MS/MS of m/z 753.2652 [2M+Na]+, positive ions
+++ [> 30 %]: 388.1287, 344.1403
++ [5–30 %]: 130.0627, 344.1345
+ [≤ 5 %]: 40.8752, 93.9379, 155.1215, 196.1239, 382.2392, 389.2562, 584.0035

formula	C20H19N3O4
smiles	COC(=O)c1ccc(C=Cc2cc(C(=O)O)c3cnn(C(C)C)c3n2)cc1
instrument	Bruker timsTOF Pro 2
collision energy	40 eV
ccs	277.6
